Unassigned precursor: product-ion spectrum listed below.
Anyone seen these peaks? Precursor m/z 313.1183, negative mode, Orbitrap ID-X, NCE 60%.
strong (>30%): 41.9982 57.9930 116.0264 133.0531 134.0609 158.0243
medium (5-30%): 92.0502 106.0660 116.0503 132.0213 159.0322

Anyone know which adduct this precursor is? [M-H]-
Mass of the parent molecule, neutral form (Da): 314.1267
Any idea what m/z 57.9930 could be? CNO2-
Molecular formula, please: C17H18N2O4
Substructure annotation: amide; alcohol; benzene ring
Proposed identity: HPOB
Structural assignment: O=C(NO)c1ccc(CC(=O)N(CCO)c2ccccc2)cc1
